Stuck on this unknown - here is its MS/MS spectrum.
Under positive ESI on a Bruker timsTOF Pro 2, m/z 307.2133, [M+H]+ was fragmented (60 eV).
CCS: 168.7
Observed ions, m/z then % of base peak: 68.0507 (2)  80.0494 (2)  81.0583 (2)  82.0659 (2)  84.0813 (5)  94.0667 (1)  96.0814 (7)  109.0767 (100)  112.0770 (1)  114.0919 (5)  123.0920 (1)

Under [M+H]+, neutral M equals 307.2133 - 1.0073 = 306.2060 Da.
Only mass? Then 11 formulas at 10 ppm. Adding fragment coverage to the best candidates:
C9H26N10S -0.8 ppm, 99%
C16H26N4O2 +1.5 ppm, 100%
C9H23FN10O +6.5 ppm, 100%
C14H25F3N4 +9.4 ppm, 99%
On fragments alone C16H26N4O2 and C9H23FN10O are a draw. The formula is C16H26N4O2 (+1.5 ppm, RDBE 6).
Working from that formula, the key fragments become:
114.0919 C6H12NO+, loss of C10H15N3O
109.0767 C6H9N2+, loss of C10H18N2O2
96.0814 C6H10N+, loss of C10H17N3O2
84.0813 C5H10N+, loss of C11H17N3O2; tetrahydropyridinium (piperidine type)
Fragments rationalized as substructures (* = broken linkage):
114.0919 *OC1CCN(C)CC1*
109.0767 *Cc1cnn(C)c1C
96.0814 *C1CCN(C)CC1*
Annotated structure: 3-(1,5-dimethyl-1H-pyrazol-4-yl)-1-{6-methyl-octahydro-2H-pyrido[4,3-b][1,4]oxazin-4-yl}propan-1-one (C16H26N4O2), Cc1c(CCC(=O)N2CCOC3CCN(C)CC32)cnn1C
Can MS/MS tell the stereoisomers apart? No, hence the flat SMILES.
